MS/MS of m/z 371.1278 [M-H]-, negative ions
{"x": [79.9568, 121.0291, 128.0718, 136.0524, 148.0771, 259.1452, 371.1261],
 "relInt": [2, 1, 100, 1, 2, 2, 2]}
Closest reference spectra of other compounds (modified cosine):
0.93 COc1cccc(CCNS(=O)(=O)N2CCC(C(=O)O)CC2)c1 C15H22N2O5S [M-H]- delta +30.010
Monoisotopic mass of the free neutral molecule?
372.1355
Formulas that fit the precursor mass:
C10H23ClFN8O2P (-0.9 ppm), C11H25ClN6O4S (+1.1 ppm), C16H24N2O6S (-1.2 ppm), C10H25N6O5PS (+1.6 ppm), C12H26ClN4O5P (+5.8 ppm); 105 CHNOPSFCl formulas within 10 ppm
Elemental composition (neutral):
C16H24N2O6S
Inferred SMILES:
COc1ccc(CCNS(=O)(=O)N2CCC(C(=O)O)CC2)c(OC)c1
Instrument:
Bruker timsTOF Pro 2
CE:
40 eV
Collision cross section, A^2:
187.7
